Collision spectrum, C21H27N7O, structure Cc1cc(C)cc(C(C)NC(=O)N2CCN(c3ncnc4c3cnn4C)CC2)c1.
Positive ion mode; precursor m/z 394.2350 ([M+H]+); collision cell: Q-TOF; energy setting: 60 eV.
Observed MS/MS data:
strong (>30%): 105.0705 [C8H9+] 131.0859 [C10H11+] 133.1016 [C10H13+] 176.0935 [C8H10N5+]
medium (5-30%): 91.0548 [C7H7+] 115.0549 [C9H7+] 117.0702 [C9H9+] 118.0779 [C9H10+] 133.0514 [C6H5N4+] 149.0827 202.1093 [C10H12N5+] 219.1358 [C10H15N6+]
CCS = 184.9
